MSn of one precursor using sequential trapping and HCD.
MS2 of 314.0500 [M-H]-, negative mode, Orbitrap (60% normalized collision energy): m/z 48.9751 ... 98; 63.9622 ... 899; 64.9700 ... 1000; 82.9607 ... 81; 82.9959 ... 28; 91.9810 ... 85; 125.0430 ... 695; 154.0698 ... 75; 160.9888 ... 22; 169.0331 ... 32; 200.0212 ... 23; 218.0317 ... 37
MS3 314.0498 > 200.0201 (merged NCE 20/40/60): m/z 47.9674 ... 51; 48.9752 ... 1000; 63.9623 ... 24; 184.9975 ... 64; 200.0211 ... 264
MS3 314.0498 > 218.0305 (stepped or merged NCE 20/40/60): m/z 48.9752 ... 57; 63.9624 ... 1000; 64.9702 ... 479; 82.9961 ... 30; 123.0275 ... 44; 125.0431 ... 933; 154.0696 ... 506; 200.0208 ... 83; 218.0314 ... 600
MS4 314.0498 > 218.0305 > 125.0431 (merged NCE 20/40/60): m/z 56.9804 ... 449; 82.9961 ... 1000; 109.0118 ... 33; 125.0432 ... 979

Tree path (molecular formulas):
C11H15F3NO2S2- -(C3H5F3O)-> C8H10NOS2-
C11H15F3NO2S2- -(C3H3F3)-> C8H12NO2S2- -(CH3NO2S)-> C7H9S-
{"formula": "C11H16F3NO2S2", "smiles": "CC(C)(CNS(=O)(=O)CCC(F)(F)F)c1ccsc1"}
